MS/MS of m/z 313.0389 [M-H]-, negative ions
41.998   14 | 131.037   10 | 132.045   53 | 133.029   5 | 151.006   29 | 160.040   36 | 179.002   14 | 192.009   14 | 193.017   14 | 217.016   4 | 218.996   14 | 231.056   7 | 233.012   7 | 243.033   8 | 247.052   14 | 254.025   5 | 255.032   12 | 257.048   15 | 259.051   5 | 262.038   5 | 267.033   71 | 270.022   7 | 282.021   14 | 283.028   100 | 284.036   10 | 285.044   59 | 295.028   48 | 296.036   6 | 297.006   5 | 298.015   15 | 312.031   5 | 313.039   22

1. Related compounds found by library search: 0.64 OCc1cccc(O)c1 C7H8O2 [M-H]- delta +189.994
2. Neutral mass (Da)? 314.0458
3. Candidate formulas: C8H13Cl2FN6O2 (+0.2 ppm), C16H11ClN2O3 (+1.1 ppm), C10H14F3N2O2PS (-1.3 ppm), C10H12ClN6O2P (+4.4 ppm); 40 CHNOPSFCl formulas within 5 ppm
4. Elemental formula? C16H11ClN2O3
5. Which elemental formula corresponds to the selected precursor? C16H10ClN2O3-
6. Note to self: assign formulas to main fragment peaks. 295.028 C16H8ClN2O2-, 285.044 C15H10ClN2O2-, 283.028 C15H8ClN2O2-, 267.033 C15H8ClN2O-, 151.006 C7H4ClN2-
7. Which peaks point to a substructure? 41.998 = cyanate
8. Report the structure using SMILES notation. O=c1[nH]c(Cc2cccc3c2OCO3)nc2cc(Cl)ccc12
9. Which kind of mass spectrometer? Orbitrap ID-X
10. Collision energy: NCE 45
